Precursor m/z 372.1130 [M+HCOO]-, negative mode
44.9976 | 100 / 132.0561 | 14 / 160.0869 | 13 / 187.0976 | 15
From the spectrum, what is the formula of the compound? C16H17N5OS. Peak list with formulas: 132.0561 C7H6N3-. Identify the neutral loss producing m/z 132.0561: C10H12N2O3S. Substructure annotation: urea, thiophene, pyrazole, pyrimidine. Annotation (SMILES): c1csc(CNC(=O)N2CCc3c(cnc4cc(C)nn34)C2)c1. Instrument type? Orbitrap ID-X. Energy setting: NCE 60.
